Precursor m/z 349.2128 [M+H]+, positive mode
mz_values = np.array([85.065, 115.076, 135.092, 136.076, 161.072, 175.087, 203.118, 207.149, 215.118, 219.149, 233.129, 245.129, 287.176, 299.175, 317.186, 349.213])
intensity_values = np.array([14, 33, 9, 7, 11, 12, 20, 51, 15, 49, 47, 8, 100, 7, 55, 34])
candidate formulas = C19H28N2O4 (+1.8 ppm), C17H33FN2S2 (-4.0 ppm), C14H26F2N6O2 (-8.6 ppm), C15H24N8O2 (+9.5 ppm); 30 CHNOPSFCl formulas within 10 ppm
formula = C19H28N2O4
neutral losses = CH4O (methanol) to 317.186
smiles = O(C)C1(C(=O)Nc2cc(NC(=O)C(C)(C)C)ccc2C)CCOCC1
instrument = Bruker timsTOF Pro 2
collision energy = stepped 20/40/60 eV
ccs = 192.9
